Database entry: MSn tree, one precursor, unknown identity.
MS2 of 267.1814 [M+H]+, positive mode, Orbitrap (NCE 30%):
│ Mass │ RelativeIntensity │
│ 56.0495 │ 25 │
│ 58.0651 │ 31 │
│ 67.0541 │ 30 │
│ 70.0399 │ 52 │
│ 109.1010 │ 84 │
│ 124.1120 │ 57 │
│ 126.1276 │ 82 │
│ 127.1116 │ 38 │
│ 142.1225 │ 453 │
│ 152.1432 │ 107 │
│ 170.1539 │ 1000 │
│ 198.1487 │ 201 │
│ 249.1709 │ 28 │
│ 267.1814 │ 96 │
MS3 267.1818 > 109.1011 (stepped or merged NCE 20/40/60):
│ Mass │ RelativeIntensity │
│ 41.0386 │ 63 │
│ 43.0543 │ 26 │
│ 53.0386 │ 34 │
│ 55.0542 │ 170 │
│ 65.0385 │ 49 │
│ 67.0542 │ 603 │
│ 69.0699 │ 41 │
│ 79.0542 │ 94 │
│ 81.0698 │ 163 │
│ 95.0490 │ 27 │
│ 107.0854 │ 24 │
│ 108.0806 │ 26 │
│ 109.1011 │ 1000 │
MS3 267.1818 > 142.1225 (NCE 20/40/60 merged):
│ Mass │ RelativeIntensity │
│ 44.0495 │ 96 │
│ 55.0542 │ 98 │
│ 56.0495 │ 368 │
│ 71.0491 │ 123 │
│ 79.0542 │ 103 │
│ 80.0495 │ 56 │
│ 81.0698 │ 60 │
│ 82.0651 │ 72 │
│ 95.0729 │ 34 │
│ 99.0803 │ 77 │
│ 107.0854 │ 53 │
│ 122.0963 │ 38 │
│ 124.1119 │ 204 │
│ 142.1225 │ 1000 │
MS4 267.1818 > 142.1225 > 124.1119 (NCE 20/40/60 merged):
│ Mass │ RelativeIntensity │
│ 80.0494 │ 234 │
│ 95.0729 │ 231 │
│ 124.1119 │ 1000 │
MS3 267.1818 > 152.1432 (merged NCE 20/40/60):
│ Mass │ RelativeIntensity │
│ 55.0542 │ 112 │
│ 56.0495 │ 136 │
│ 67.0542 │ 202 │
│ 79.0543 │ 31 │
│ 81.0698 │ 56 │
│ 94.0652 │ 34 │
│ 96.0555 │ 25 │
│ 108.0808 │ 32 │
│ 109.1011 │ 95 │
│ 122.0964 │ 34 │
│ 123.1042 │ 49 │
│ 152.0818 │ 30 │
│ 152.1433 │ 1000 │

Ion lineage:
C13H23N4O2+ -(C5H10N4O2)-> C8H13+
C13H23N4O2+ -(C5H7N3O)-> C8H16NO+ -(H2O)-> C8H14N+
C13H23N4O2+ -(C3H5N3O2)-> C10H18N+
Predicted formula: C13H22N4O2
Assigned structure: CCCC1(CO)CCCN1C(=O)C(C)n1cncn1
